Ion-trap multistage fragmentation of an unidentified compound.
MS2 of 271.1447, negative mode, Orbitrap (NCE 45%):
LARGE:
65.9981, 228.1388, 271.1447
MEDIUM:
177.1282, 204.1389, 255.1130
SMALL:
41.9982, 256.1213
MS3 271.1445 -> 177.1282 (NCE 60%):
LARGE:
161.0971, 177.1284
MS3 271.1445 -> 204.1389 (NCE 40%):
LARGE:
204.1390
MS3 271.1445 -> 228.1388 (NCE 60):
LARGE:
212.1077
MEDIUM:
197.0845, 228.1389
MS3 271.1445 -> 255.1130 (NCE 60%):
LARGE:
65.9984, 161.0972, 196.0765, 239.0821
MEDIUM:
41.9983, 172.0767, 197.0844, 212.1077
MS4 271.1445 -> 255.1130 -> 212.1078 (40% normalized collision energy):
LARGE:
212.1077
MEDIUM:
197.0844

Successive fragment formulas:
C16H19N2O2- -(C4H2N2O)-> C12H17O-
C16H19N2O2- -(C3HNO)-> C13H18NO-
C16H19N2O2- -(CHNO)-> C15H18NO-
C16H19N2O2- -(CH4)-> C15H15N2O2- -(CHNO)-> C14H14NO-
Q: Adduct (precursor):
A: [M-H]-
Q: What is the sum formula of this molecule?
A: C16H20N2O2
Q: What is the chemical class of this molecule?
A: Cinnamic acids and derivatives / Hydroxycinnamic acids and derivatives
Q: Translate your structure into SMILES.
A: CC(C)c1cc(C=C(C#N)C(N)=O)cc(C(C)C)c1O
